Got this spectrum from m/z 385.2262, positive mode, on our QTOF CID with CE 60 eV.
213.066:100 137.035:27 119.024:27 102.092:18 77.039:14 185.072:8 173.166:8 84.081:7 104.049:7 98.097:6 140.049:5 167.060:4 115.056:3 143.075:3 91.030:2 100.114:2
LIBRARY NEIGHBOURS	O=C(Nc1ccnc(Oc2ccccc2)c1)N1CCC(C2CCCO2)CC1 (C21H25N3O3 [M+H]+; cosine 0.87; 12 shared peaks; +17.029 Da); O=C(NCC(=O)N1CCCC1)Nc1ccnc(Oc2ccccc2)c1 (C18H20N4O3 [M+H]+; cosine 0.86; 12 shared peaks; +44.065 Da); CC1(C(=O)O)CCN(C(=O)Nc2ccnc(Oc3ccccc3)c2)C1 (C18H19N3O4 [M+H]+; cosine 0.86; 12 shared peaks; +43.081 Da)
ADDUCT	[M+H]+
FORMULA	C21H28N4O3
PRECURSOR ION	C21H29N4O3+
FRAGMENTS	213.066 C12H9N2O2+; 137.035 C6H5N2O2+; 119.024 C6H3N2O+
GROUPS	alcohol; tertiary amine; urea; benzene ring; pyridine; piperazine
SMILES	CCC1CN(C(=O)Nc2ccnc(Oc3ccccc3)c2)CCN1CC(C)O
